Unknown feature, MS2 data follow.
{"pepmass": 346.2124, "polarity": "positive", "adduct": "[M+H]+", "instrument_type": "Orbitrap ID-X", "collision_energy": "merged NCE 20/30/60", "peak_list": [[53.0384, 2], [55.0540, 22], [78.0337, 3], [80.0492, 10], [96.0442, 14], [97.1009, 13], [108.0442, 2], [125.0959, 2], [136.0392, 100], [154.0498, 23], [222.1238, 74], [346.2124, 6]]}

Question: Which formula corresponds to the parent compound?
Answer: C19H27N3O3
Question: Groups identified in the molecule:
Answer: amide, methoxy, pyridine, piperazine
Question: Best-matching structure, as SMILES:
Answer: C1CCCCC1CC(=O)N1CCN(C(=O)c2cccnc2OC)CC1
